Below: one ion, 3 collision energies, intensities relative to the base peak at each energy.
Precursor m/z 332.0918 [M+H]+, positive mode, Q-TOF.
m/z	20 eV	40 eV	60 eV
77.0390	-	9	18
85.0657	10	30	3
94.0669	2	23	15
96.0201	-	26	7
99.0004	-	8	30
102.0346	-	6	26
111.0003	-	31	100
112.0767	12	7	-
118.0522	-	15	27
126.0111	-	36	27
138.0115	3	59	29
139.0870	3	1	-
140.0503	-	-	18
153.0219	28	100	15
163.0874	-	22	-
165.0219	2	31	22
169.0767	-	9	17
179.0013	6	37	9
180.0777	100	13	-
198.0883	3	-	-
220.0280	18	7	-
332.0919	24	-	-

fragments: 179.0013 C8H4ClN2O+, 153.0219 C7H6ClN2+, 118.0522 C7H6N2+, 111.0003 C6H4Cl+, 85.0657 C5H9O+, 77.0390 C6H5+
formula: C15H14ClN5O2
smiles: CC1(Cn2cc(-c3nc(-c4ccccc4Cl)no3)nn2)COC1
